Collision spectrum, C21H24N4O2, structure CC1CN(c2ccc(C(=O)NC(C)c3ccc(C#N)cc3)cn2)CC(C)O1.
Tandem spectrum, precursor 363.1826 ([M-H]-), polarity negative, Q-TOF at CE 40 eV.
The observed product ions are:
m/z,Intensität
94.0299,38
102.0345,1000
156.0329,367
171.0562,165
191.1186,443
348.1579,419
363.1836,43
Collision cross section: 204.6
